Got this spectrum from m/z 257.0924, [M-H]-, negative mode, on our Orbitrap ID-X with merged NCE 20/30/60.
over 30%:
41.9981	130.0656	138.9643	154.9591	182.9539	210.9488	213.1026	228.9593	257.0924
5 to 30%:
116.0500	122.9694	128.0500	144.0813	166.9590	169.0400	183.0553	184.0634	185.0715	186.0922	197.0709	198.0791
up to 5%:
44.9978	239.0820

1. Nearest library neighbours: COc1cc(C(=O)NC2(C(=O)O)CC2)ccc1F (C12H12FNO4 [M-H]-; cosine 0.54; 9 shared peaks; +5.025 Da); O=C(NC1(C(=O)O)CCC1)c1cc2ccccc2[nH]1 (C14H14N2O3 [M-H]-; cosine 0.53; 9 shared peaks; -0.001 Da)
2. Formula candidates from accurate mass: C9H15ClN6O (+0.3 ppm), C11H18ClF3O (-0.6 ppm), C14H14N2O3 (-3.0 ppm), C7H11FN8O2 (+3.0 ppm), C6H16ClFN6O2 (-4.1 ppm); 11 CHNOPSFCl formulas within 5 ppm
3. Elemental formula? C14H14N2O3
4. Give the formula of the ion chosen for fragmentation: C14H13N2O3-
5. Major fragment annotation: 213.1026 C13H13N2O-, 130.0656 C9H8N-, 41.9981 CNO-
6. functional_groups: carboxylic acid, amide, benzene ring, indole
7. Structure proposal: Cn1cc(C(=O)NC2(C(=O)O)CC2)c2ccccc21
